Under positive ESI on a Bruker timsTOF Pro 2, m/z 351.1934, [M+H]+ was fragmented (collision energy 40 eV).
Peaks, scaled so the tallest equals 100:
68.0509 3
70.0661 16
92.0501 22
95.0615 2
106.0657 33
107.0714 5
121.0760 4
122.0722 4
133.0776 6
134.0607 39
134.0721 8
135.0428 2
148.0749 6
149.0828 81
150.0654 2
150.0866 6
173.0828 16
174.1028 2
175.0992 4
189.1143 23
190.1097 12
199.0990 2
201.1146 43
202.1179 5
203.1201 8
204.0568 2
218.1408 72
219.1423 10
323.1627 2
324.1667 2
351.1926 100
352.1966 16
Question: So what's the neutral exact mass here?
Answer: 350.1855
Question: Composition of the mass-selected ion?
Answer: C19H23N6O+
Question: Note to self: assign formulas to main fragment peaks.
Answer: 218.1408 C11H16N5+, 201.1146 C11H13N4+, 149.0828 C7H9N4+
Question: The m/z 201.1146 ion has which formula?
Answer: C11H13N4+
Question: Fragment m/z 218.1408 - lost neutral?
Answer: C8H7NO
Question: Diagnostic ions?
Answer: 70.0661 = pyrrolinium (proline/pyrrolidine immonium)
Question: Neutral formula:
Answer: C19H22N6O
Question: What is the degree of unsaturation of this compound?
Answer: 12
Question: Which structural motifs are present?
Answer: amide, aniline nitrogen, pyridine, pyrrolidine, imidazole
Question: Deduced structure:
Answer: Cc1cn2nc(NC3CCN(C(=O)CCc4cccnc4)C3)ccc2n1
